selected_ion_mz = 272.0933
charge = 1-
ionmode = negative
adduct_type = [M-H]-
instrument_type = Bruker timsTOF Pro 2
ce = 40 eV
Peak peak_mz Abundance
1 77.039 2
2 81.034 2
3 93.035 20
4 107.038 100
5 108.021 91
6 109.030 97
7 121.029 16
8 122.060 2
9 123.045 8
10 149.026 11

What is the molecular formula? C15H15NO4
Main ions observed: 149.026 C8H5O3-; 123.045 C7H7O2-; 121.029 C7H5O2-; 109.030 C6H5O2-; 108.021 C6H4O2-; 107.038 C6H5NO-; 93.035 C6H5O-
Report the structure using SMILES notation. COc1ccccc1NC(=O)COc1ccccc1O
Name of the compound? 2-(2-hydroxyphenoxy)-N-(2-methoxyphenyl)acetamide
